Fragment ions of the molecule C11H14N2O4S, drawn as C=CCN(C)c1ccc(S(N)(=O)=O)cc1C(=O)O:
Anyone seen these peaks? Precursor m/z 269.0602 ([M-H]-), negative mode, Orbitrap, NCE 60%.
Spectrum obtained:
Peak	mass/charge	Relative intensity	assignment
1	61.9701	18	NOS-
2	63.9619	7	O2S-
3	79.9806	100	H2NO2S-
4	139.9932	5	C6H4O2S-
5	156.0119	12	C6H6NO2S-
